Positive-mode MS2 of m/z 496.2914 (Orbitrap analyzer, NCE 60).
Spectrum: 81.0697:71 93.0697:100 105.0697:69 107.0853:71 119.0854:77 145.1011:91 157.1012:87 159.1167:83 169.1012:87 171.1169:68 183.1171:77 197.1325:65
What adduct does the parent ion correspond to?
[M+NH4]+
Formulas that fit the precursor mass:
C23H38F3N2O3P (+0.8 ppm), C26H38O8 (+1.9 ppm), C21H40Cl2N6O2 (-2.9 ppm), C26H37F2N2O2P (+3.1 ppm); 76 CHNOPSFCl formulas within 5 ppm
From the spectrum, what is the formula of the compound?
C26H38O8
Formula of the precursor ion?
C26H42NO8+
What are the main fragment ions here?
169.1012 C13H13+; 159.1167 C12H15+; 157.1012 C12H13+; 145.1011 C11H13+; 93.0697 C7H9+
Structure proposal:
CC(C)C(=O)OC1C(OC(C)=O)C2(C)C(CCCC23CO3)C2(C)CCC3(COC(=O)C3)OC12C
